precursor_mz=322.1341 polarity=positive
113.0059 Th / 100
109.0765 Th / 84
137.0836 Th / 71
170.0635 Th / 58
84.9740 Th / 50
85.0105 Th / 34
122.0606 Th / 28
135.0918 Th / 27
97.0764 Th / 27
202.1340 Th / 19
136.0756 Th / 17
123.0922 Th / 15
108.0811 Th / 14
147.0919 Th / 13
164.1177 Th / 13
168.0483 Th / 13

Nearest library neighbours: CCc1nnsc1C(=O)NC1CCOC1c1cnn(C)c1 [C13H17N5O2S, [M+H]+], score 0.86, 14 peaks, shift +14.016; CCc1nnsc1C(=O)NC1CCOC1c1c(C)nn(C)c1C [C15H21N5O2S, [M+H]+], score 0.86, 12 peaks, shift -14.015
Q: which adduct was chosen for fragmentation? [M+H]+
Which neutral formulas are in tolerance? C14H16F5N3 (+1.2 ppm), C14H19N5O2S (+2.7 ppm), C13H21ClFN3O3 (+4.0 ppm); 46 CHNOPSFCl formulas within 10 ppm
Provide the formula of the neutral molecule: C14H19N5O2S
Contained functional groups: amide, pyrazole
Propose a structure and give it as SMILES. CCc1nnsc1C(=O)NC1CCOC1c1cnn(C)c1C
Exam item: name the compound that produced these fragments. N-[(2R,3S)-2-(1,5-dimethyl-1H-pyrazol-4-yl)oxolan-3-yl]-4-ethyl-1,2,3-thiadiazole-5-carboxamide
Instrument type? Bruker timsTOF Pro 2
Energy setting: 40 eV
Collision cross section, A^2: 180.7
